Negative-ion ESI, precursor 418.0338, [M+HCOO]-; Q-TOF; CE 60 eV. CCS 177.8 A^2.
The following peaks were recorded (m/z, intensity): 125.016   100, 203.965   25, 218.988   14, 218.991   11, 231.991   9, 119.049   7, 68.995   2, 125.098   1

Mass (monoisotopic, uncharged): 373.0362
Can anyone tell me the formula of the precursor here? C14H16ClF3NO6S-
Which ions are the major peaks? 125.016 C7H6Cl-; 119.049 C8H7O-
What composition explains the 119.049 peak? C8H7O-
Loss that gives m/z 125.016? C7H10F3NO6S
Formula: C13H15ClF3NO4S
What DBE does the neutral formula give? 5
functional_groups: alcohol; methoxy; sulfonamide; benzene ring; pyrrolidine; trifluoromethyl; aryl chloride
What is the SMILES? COc1cc(C)c(S(=O)(=O)N2CCC(O)(C(F)(F)F)C2)cc1Cl
